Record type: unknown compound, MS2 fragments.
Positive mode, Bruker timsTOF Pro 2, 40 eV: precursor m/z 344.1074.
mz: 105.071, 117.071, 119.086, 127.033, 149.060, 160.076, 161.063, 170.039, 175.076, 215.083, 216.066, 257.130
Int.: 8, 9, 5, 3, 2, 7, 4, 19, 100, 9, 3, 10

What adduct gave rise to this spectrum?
[M+H]+
Precursor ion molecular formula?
C17H18N3O3S+
State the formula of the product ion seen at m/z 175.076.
C11H11O2+
Single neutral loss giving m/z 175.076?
C6H7N3OS
What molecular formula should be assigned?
C17H17N3O3S
DBE:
11
Give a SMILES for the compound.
c12cc(C)c(C)cc1oc(C(=O)Nc1nnc(CCC)s1)cc2=O
